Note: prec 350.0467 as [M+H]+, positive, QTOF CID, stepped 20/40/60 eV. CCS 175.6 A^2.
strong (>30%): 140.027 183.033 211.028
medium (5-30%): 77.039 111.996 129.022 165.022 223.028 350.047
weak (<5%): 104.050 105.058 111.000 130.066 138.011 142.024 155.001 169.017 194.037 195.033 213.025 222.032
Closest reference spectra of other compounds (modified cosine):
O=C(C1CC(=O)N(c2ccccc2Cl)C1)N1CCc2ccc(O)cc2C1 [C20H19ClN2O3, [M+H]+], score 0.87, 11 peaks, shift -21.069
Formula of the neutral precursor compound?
C16H13Cl2N3O2
Any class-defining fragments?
77.039 = phenyl
SMILES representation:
O=C(Nc1ccc(Cl)cn1)C1CC(=O)N(c2ccccc2Cl)C1
